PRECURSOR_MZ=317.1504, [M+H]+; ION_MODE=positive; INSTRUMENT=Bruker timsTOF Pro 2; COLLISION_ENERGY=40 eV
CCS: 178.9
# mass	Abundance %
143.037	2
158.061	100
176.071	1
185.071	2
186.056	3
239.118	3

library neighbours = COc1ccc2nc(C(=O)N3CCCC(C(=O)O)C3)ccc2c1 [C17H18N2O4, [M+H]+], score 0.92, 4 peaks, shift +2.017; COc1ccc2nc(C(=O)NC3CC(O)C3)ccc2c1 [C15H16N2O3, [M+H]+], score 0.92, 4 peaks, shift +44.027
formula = C17H20N2O4
groups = ester, amide, methoxy, benzene ring, pyridine
smiles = COC(=O)C(NC(=O)c1ccc2cc(OC)ccc2n1)C(C)C
